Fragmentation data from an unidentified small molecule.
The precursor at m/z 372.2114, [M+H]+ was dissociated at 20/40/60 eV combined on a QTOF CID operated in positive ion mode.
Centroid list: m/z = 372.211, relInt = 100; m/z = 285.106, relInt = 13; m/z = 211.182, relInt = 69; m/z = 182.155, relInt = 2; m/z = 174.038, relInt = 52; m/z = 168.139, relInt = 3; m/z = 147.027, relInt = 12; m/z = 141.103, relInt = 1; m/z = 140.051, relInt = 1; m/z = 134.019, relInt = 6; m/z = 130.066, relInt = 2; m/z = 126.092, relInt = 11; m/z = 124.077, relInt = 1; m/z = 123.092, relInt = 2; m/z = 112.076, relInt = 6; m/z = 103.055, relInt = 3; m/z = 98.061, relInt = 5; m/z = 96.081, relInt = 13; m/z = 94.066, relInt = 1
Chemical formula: C21H29N3OS
Putative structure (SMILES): CC(C)C(C)NC(=O)C1CCN(Cc2ncc(-c3ccccc3)s2)CC1
